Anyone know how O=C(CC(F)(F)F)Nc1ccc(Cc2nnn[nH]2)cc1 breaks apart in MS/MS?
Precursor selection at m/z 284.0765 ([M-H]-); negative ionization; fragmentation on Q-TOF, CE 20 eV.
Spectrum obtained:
DOMINANT (over 30%): m/z 284.0764, 241.0590
INTERMEDIATE (5 to 30%): m/z 256.0706, 236.0638, 229.0591, 157.0406
MINOR (up to 5%): m/z 264.0700, 200.0574
Collision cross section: 168.6
